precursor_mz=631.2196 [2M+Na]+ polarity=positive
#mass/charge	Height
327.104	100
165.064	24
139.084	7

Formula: C12H15F3N4O2
Smiles: CC(C)(CNC(=O)Nc1cc(C(F)(F)F)ccn1)C(N)=O
Instrument: Bruker timsTOF Pro 2
Collision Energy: 20/40/60 eV combined
Ccs: 253.1
